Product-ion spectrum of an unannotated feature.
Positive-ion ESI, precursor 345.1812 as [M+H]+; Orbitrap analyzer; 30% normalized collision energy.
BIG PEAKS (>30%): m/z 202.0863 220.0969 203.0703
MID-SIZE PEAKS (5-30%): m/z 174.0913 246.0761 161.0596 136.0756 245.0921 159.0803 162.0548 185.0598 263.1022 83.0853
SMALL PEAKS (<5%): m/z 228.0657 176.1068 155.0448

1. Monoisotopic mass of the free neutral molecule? 344.1736
2. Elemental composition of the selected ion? C19H25N2O4+
3. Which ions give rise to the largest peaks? 220.0969 C12H14NO3+, 203.0703 C12H11O3+, 202.0863 C12H12NO2+
4. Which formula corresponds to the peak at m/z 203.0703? C12H11O3+
5. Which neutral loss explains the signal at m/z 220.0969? C7H11NO
6. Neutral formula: C19H24N2O4
7. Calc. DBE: 9
8. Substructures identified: ester, methoxy, urea, benzene ring
9. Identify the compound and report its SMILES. C1CCC(C)C1OC(=O)C1=C(C)NC(=O)NC1c1ccc(OC)cc1
